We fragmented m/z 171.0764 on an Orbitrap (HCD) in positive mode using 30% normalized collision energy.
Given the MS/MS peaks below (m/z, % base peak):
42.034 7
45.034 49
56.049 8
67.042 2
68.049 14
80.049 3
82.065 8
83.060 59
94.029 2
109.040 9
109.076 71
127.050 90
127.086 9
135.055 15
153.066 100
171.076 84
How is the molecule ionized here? [M+H]+
What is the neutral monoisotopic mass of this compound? 170.0691
Formula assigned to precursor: C7H11N2O3+
Exercise: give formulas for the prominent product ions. 153.066 C7H9N2O2+, 127.050 C5H7N2O2+, 109.076 C6H9N2+
What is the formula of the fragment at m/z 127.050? C5H7N2O2+
Losses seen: H2O (water) to 153.066
Molecular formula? C7H10N2O3
DBE: 4
Notes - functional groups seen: carboxylic acid; alcohol; pyrazole
Report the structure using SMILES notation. Cc1c(C(=O)O)cnn1CCO
